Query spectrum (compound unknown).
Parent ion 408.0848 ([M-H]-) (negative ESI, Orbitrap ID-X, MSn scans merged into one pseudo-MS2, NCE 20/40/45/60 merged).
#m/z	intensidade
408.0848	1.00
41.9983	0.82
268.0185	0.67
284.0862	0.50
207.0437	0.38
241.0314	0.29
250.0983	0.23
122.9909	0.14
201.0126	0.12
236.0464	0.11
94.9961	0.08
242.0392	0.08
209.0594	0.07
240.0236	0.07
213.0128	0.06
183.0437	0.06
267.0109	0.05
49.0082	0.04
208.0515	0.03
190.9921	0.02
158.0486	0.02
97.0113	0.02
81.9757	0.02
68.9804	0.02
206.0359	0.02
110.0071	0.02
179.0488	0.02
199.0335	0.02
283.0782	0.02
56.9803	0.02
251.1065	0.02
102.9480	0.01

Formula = C21H19N3O2S2
Smiles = CC(C)N1C(=O)c2cccnc2Sc2cc(NC(=O)Cc3ccsc3)ccc21
